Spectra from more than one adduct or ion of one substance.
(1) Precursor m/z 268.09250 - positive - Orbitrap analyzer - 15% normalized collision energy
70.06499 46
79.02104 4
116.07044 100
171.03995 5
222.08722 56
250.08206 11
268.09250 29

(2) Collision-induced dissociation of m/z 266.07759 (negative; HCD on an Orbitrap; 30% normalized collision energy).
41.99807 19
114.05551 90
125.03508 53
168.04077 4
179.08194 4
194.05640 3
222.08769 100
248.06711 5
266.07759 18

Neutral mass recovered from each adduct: 267.0852 from 268.09250 as [M+H]+, 267.0849 from 266.07759 as [M-H]-.
formula: C11H13N3O5
fragments: from the [M-H]- precursor, 248.06711 C11H10N3O4-, 222.08769 C10H12N3O3-, 125.03508 C5H5N2O2-, 114.05551 C5H8NO2-, 41.99807 CNO-
smiles: Cn1c(=O)[nH]cc(C(=O)N2CCCC2C(=O)O)c1=O
